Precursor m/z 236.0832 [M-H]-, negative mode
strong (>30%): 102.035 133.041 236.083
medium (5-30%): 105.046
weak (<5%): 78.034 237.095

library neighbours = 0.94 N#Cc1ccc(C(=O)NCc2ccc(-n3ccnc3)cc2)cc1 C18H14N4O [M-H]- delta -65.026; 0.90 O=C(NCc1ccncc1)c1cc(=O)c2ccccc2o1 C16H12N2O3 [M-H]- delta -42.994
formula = C14H11N3O
groups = amide; nitrile; benzene ring; pyridine
smiles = N#Cc1cccc(C(=O)NCc2ccncc2)c1
name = 3-cyano-N-[(pyridin-4-yl)methyl]benzamide
instrument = Bruker timsTOF Pro 2
collision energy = stepped 20/40/60 eV
ccs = 155.9
